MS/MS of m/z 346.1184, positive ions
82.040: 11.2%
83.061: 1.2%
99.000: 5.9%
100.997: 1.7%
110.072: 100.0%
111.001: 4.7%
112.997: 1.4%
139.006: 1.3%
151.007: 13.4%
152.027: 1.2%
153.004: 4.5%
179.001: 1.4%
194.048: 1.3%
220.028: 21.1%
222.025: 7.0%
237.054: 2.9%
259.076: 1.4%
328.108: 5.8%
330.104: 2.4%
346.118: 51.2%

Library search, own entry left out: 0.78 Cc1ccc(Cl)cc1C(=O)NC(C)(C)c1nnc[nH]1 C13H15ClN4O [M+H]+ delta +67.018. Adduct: [M+H]+. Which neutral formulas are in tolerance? C15H16ClN7O (+1.8 ppm), C13H15N9OS (-2.6 ppm), C11H24ClN3O5S (-4.0 ppm), C10H16FN9O2S (-5.9 ppm); 77 CHNOPSFCl formulas within 10 ppm. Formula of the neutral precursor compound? C15H16ClN7O. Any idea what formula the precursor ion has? C15H17ClN7O+. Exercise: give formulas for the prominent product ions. 220.028 C10H7ClN3O+; 110.072 C5H8N3+; 82.040 C3H4N3+. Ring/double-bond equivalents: 11. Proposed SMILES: Cc1nc(C(=O)NCCCc2nnc[nH]2)nn1-c1ccccc1Cl. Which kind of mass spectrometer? Bruker timsTOF Pro 2. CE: stepped 20/40/60 eV. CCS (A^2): 187.2.
